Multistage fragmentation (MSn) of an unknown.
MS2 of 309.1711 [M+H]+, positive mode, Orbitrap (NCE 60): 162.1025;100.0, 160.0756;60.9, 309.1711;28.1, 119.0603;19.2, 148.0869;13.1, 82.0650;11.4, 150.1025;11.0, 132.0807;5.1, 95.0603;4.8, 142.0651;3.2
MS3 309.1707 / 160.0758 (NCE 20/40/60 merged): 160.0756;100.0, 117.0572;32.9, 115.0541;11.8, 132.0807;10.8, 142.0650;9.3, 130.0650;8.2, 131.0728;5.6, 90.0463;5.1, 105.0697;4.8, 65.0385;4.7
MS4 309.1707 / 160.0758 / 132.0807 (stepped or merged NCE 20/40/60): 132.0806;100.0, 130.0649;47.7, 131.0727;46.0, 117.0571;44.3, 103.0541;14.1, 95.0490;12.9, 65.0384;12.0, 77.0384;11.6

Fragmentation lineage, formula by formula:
C18H21N4O+, minus C8H11N3 gives C10H10NO+, minus CO gives C9H10N+
{"formula": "C18H20N4O", "smiles": "O=c1cccc2n1CC1CC2CN(c2ccnc(C3CC3)n2)C1"}
